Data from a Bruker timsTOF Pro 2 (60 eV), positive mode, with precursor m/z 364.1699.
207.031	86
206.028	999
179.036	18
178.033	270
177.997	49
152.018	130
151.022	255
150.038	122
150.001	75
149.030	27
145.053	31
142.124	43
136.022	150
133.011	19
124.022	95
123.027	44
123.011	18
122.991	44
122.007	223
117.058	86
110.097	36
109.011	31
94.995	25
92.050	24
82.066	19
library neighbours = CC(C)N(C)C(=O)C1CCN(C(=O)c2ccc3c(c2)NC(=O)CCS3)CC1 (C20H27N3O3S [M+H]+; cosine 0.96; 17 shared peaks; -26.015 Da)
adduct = [M+H]+
neutral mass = 363.1617
formula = C18H25N3O3S
precursor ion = C18H26N3O3S+
fragments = 206.028 C10H8NO2S+; 178.033 C9H8NOS+; 151.022 C8H7OS+; 136.022 C7H6NS+; 122.007 C6H4NS+
smiles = c1(C(=O)NCC2(COC)CCNCC2)ccc2c(c1)NC(=O)CCS2
